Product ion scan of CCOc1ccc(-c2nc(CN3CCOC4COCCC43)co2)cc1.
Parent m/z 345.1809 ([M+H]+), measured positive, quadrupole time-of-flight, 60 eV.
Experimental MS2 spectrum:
strong (>30%): 91.055 [C7H7+] 119.049 [C8H7O+] 147.081
medium (5-30%): 146.060 [C9H8NO+]
weak (<5%): 103.055 [C8H7+] 118.042 118.065 [C8H8N+]
